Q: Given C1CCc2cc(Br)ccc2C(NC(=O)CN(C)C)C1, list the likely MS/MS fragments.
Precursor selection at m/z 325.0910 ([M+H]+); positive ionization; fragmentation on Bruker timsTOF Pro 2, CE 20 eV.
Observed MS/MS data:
m/z 103.087:31%|144.094:15%|223.012:100%|325.092:30%
CCS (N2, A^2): 239.2
